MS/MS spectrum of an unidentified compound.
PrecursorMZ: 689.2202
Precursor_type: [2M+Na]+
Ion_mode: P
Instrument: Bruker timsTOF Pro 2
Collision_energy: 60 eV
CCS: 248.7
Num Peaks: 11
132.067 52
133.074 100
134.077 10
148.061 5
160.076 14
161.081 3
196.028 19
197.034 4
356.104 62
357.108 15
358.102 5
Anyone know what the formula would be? C16H19N3O3S. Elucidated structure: C#CCOc1ccc(N(C)S(=O)(=O)c2cn(C(C)C)cn2)cc1.
